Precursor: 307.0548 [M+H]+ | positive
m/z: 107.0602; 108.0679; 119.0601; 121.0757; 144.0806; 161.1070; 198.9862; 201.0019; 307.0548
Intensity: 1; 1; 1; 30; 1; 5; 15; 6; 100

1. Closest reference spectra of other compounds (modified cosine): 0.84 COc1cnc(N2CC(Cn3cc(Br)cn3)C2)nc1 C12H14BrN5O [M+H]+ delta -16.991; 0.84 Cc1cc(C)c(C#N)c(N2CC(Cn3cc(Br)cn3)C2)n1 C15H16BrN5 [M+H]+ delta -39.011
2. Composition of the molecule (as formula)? C13H15BrN4
3. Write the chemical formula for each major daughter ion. 201.0019 C7H10BrN2+, 198.9862 C7H8BrN2+, 121.0757 C7H9N2+
4. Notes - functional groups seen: tertiary amine; pyridine; pyrazole; aryl bromide
5. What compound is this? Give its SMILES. Brc1cnn(CC2CN(Cc3ccccn3)C2)c1
6. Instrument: Orbitrap ID-X
7. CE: NCE 20
